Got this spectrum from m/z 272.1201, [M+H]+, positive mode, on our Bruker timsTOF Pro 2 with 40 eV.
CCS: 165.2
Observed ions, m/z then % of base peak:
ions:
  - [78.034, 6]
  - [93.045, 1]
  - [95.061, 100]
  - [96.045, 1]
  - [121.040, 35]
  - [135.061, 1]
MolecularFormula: C15H14FN3O
Write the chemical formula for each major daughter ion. 121.040 C6H5N2O+, 95.061 C5H7N2+
Moieties: urea, benzene ring, pyridine, aryl fluoride
Assigned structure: c1cc(C2CC2NC(=O)Nc2ccncc2)ccc1F
